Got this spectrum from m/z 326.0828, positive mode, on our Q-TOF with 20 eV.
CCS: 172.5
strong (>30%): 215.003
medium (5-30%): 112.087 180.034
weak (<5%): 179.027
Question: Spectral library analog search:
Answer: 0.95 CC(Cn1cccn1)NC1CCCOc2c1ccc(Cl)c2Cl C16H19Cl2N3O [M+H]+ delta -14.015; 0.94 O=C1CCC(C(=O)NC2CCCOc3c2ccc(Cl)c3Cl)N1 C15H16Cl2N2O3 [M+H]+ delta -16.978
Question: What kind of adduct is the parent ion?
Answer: [M+H]+
Question: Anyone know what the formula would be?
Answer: C15H17Cl2N3O
Question: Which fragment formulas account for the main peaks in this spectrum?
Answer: 215.003 C10H9Cl2O+; 179.027 C10H8ClO+; 112.087 C5H10N3+
Question: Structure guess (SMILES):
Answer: Clc1ccc2c(c1Cl)OCCCC2NCCn1cccn1
Question: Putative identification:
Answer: 8,9-dichloro-N-[2-(1H-pyrazol-1-yl)ethyl]-2,3,4,5-tetrahydro-1-benzoxepin-5-amine
